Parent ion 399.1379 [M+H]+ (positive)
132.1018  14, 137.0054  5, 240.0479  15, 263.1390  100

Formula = C21H22N2O4S
Groups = amide, alcohol, benzene ring, pyrrolidine
Smiles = O=C(C(c1ccccc1)n1sc2ccccc2c1=O)N1CC(CO)C(CO)C1
Instrument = Orbitrap ID-X
Collision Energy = 20% (normalized)
